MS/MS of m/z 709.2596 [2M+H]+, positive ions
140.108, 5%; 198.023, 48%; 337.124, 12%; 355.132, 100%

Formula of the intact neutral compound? C16H22N2O5S. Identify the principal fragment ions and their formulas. 355.132 C16H23N2O5S+, 198.023 C8H8NO3S+, 140.108 C8H14NO+. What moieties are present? carboxylic acid; amide; sulfonamide; benzene ring; piperidine. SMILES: c1(C(=O)N2CCCCC2CCC(=O)O)cccc(CS(N)(=O)=O)c1. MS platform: Bruker timsTOF Pro 2. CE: 40 eV. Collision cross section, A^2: 245.2.
